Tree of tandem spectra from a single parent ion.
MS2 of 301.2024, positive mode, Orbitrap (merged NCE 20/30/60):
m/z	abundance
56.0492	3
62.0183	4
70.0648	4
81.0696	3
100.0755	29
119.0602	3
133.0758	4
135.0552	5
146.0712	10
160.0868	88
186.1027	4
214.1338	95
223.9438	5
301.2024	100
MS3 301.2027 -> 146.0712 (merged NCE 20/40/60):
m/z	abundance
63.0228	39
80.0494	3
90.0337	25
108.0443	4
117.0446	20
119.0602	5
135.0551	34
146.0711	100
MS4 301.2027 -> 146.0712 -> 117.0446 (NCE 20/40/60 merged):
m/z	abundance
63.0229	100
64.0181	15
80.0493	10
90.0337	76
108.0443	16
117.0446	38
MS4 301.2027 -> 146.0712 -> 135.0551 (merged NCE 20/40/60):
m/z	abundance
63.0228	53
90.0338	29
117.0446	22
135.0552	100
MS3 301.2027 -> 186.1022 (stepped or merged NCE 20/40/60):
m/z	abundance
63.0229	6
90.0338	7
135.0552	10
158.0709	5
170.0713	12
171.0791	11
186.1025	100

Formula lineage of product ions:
C17H25N4O+ -(C9H17NO)-> C8H8N3+ -(CH3N)-> C7H5N2+
C17H25N4O+ -(C6H13NO)-> C11H12N3+
ADDUCT: [M+H]+
FORMULA: C17H24N4O
SMILES: Cc1nc(N2CCCC(CN3CCOCC3)C2)ccc1C#N
